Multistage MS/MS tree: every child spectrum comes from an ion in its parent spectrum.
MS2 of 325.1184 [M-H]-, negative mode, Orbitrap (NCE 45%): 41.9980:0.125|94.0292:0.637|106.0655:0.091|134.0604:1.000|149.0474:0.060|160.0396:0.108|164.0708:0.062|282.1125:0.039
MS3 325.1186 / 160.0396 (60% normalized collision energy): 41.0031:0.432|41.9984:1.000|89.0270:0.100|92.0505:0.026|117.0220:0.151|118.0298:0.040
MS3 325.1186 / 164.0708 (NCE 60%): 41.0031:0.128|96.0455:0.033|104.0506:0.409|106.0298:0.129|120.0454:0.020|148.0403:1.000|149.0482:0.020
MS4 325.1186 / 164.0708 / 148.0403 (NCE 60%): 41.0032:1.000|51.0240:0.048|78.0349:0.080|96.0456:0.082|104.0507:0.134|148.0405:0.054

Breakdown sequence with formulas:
C18H17N2O4-, minus C9H11NO2 gives C9H6NO2-
C18H17N2O4-, minus C9H7NO2 gives C9H10NO2-, minus CH4 gives C8H6NO2-
Formula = C18H18N2O4
Smiles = COc1cc(=O)n2c(c1C(=O)Nc1ccc(C(C)=O)cc1)CCC2
